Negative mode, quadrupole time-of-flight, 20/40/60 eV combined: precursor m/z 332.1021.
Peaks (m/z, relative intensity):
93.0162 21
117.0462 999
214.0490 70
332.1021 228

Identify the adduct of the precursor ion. [M-H]-. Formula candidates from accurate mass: C17H14F3N3O (+1.4 ppm), C9H21F2N5O2S2 (-3.3 ppm), C10H11F4N9 (+6.1 ppm), C14H23NO4S2 (+7.6 ppm); 67 CHNOPSFCl formulas within 10 ppm. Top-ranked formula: C17H14F3N3O. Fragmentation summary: 214.0490 C10H7F3NO-, 117.0462 C7H5N2-. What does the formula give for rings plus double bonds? 11. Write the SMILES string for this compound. c12ccccc1n(CC(NC(=O)C(F)F)c1ccc(F)cc1)cn2.
